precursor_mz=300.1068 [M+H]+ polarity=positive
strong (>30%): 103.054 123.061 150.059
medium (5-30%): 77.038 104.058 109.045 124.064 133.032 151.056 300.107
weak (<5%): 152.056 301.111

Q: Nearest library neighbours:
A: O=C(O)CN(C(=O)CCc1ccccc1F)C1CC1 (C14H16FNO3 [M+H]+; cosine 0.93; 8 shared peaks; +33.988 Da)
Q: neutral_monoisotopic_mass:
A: 299.0991
Q: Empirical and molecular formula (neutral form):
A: C14H18FNO3S
Q: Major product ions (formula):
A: 150.059 C5H12NO2S+, 123.061 C8H8F+, 103.054 C8H7+
Q: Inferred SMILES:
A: C1CCC(NC(=O)CCc2cccc(F)c2)CS1(=O)=O
Q: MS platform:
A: Bruker timsTOF Pro 2
Q: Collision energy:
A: stepped 20/40/60 eV
Q: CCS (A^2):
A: 168.3
